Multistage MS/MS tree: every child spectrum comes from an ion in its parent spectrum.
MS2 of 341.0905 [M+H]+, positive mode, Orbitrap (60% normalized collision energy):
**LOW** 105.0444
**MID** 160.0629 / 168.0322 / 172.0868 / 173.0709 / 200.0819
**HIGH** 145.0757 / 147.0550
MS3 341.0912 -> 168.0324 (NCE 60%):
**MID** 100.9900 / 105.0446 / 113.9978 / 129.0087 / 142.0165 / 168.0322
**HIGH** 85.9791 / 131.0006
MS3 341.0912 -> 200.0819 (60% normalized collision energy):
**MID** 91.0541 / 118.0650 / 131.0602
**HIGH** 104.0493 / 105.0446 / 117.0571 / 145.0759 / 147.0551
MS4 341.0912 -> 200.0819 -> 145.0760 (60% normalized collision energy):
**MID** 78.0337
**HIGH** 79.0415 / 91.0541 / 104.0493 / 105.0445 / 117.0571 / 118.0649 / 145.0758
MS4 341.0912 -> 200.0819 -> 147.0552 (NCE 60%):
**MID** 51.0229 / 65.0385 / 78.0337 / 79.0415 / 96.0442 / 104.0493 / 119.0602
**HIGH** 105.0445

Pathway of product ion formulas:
C16H14ClN6O+ -(C9H7N3O)-> C7H7ClN3+
C16H14ClN6O+ -(C5H4ClN3)-> C11H10N3O+ -(C2HNO)-> C9H9N2+
C16H14ClN6O+ -(C5H4ClN3)-> C11H10N3O+ -(C3H3N)-> C8H7N2O+
Best-fit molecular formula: C16H13ClN6O. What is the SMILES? O=c1ccc(-c2ccncc2)nn1C1CN(c2ncc(Cl)cn2)C1.
